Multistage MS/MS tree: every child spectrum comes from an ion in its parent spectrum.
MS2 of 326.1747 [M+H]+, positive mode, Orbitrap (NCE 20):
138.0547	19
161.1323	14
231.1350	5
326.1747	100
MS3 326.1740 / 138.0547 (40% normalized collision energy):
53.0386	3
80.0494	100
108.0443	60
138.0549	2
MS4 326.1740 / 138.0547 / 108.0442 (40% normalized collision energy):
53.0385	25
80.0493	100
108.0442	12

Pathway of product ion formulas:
C20H24NO3+, minus C13H16O gives C7H8NO2+, minus CH2O gives C6H6NO+
{"formula": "C20H23NO3", "smiles": "CC(C)Cc1ccc(C(C)C(=O)Nc2ccc3c(c2)OCO3)cc1", "name": "N-(1,3-benzodioxol-5-yl)-2-(4-isobutylphenyl)propanamide"}
